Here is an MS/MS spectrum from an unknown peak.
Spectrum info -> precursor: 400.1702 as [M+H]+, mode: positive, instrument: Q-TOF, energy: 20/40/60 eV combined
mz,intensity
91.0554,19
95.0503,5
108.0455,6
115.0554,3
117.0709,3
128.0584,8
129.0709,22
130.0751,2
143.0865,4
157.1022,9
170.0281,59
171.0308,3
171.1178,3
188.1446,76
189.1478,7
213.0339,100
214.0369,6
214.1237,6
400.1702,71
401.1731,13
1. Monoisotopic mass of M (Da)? 399.1617
2. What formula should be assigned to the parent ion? C21H26N3O3S+
3. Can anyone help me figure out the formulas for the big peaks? 214.1237 C14H16NO+; 188.1446 C13H18N+; 170.0281 C7H8NO2S+; 157.1022 C12H13+; 129.0709 C10H9+; 108.0455 C6H6NO+; 95.0503 C6H7O+; 91.0554 C7H7+
4. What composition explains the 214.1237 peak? C14H16NO+
5. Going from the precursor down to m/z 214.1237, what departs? C7H10N2O2S
6. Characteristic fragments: 91.0554 = benzyl/tropylium
7. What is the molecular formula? C21H25N3O3S
8. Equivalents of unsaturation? 11
9. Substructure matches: urea, benzene ring, pyridine, pyrrolidine
10. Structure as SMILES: CS(=O)(=O)c1cccnc1CNC(=O)N1CC(c2ccccc2)C2(CCC2)C1
